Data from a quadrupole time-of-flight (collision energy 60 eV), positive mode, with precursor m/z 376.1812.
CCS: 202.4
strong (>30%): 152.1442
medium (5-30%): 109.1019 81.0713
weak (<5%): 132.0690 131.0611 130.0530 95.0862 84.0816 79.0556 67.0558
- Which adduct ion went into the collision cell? [M+H]+
- Assign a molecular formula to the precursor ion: C18H26N5O2S+
- Give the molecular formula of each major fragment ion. 152.1442 C10H18N+, 109.1019 C8H13+, 81.0713 C6H9+
- Empirical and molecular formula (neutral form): C18H25N5O2S
- Substructure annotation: tertiary amine, benzene ring, pyrrolidine
- Connectivity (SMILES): CS(=O)(=O)c1ccc(-n2nnnc2CN2CCC3(CCCCC3)C2)cc1
